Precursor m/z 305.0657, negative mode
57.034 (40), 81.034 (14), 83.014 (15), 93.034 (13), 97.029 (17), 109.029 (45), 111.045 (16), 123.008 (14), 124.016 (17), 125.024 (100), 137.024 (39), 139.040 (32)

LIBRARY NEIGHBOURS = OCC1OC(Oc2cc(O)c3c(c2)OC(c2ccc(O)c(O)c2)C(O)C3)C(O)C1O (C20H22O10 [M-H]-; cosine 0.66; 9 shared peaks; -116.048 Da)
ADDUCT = [M-H]-
CANDIDATE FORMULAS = C11H18F4OS2 (-1.8 ppm), C15H14O7 (-3.2 ppm), C10H11N8O2P (-4.2 ppm); 34 CHNOPSFCl formulas within 5 ppm
FORMULA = C15H14O7
FRAGMENTS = 139.040 C7H7O3-, 137.024 C7H5O3-, 125.024 C6H5O3-, 124.016 C6H4O3-, 111.045 C6H7O2-, 109.029 C6H5O2-, 97.029 C5H5O2-, 57.034 C3H5O-
CLASS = Flavans
NP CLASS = Shikimates and Phenylpropanoids; Flavonoids
SMILES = Oc1cc(O)c2c(c1)OC(c1cc(O)c(O)c(O)c1)C(O)C2
NAME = (+)-epigallocatechin
INSTRUMENT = Orbitrap ID-X
COLLISION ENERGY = NCE 60
